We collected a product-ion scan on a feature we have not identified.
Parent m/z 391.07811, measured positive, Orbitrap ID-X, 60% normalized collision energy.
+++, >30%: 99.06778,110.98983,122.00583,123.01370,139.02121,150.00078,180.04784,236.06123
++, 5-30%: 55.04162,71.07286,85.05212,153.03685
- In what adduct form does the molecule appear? [M+H]+
- Formula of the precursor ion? C18H19N2O4S2+
- Main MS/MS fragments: 236.06123 C11H12N2O2S+; 180.04784 C9H10NOS+; 150.00078 C7H4NOS+; 139.02121 C7H7OS+; 110.98983 C5H3OS+
- Molecular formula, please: C18H18N2O4S2
- What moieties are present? sulfone, benzene ring, morpholine, thiophene
- Assigned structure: Cc1ccc(S(=O)(=O)c2nc(-c3cccs3)oc2N2CCOCC2)cc1
